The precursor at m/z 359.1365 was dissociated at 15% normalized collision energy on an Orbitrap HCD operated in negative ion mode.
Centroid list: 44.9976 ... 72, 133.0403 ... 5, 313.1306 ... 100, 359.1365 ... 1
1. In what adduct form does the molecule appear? [M+HCOO]-
2. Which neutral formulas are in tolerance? C9H18N10OS (-0.9 ppm), C16H18N4O3 (+1.3 ppm), C12H22F3N2O2P (+3.8 ppm), C13H25ClF2N2S (-3.8 ppm); 19 CHNOPSFCl formulas within 5 ppm
3. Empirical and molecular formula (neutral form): C16H18N4O3
4. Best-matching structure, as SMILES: Cc1noc(C)c1CC(=O)NCCn1cc(-c2ccoc2)cn1
